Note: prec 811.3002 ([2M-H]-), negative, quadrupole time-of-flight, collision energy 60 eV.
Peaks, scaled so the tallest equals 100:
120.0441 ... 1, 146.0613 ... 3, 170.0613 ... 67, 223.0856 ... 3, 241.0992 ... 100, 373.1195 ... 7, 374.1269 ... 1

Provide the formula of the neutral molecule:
C23H22N2O5
Elucidated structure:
COC(=O)C(NC(=O)CCNC(=O)c1ccc2ccccc2c1)c1ccc(O)cc1
